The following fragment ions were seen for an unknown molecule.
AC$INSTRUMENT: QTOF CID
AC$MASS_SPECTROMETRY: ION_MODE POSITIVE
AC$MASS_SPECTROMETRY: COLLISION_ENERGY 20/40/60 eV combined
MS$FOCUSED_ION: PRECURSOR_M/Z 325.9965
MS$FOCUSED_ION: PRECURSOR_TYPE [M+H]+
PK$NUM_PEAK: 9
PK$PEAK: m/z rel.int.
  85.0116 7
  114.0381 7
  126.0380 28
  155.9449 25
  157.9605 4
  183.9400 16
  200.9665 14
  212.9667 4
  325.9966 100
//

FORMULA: C12H12BrN3OS
RDBE: 8
SMILES: c1(CNC(=O)c2cncc(Br)c2)sc(C)nc1C
